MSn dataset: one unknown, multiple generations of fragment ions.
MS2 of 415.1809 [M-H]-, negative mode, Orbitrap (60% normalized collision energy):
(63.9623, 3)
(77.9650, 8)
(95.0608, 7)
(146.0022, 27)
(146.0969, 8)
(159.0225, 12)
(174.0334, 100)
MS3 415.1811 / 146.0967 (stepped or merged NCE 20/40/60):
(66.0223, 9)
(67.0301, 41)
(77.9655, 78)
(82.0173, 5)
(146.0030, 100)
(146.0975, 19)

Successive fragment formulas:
C21H27N4O3S-, minus C11H15N3O3S gives C10H12N-
formula: C21H28N4O3S
smiles: N(C(=O)C1CCN(S(=O)(=O)c2cn(CC)cn2)CC1)c1cccc2c1CCCC2
